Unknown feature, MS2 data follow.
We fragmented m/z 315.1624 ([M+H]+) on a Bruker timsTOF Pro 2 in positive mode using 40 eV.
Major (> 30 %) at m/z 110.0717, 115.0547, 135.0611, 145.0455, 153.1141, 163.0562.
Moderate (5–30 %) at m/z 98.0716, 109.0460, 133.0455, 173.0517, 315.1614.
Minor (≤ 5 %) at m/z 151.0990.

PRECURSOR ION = C17H20FN4O+
FORMULA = C17H19FN4O
RDBE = 10
SMILES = CCc1nnc2n1CCN(C(=O)C1CC1c1cccc(F)c1)C2
